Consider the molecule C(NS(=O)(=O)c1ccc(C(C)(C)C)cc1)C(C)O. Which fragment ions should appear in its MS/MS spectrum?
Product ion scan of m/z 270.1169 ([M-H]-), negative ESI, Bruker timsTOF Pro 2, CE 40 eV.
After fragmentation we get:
m/z (Th),Height
63.9625,0.038
79.9811,0.044
132.0823,0.073
133.1026,0.217
148.1133,0.274
149.0983,0.044
196.0440,0.069
197.0513,0.091
197.0639,0.323
212.0751,1.000
CCS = 170.1
